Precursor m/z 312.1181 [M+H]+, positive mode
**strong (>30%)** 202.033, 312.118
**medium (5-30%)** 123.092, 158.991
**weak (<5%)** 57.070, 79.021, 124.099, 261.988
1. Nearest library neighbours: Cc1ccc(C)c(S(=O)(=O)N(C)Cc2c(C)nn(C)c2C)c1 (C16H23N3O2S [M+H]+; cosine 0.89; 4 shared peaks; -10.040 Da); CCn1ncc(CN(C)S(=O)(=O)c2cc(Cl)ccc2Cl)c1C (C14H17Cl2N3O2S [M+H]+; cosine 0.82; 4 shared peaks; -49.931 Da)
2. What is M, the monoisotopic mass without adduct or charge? 311.1104
3. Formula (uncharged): C14H18FN3O2S
4. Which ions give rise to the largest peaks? 202.033 C8H9FNO2S+, 158.991 C6H4FO2S+, 123.092 C7H11N2+
5. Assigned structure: CCn1cc(CN(C)S(=O)(=O)c2ccc(F)cc2)c(C)n1
6. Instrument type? Orbitrap ID-X
7. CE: 20% (normalized)
